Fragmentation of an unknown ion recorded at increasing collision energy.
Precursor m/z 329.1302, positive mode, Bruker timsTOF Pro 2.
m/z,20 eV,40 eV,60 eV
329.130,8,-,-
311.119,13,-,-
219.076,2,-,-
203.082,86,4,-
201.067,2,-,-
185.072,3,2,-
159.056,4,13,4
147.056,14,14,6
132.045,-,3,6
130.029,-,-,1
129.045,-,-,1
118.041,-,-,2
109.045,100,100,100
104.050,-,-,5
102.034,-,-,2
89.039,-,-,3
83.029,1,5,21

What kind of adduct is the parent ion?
[M+H]+
Elemental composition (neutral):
C18H17FN2O3
Inferred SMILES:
O=c1c2ccccc2cnn1CC(O)COCc1ccccc1F
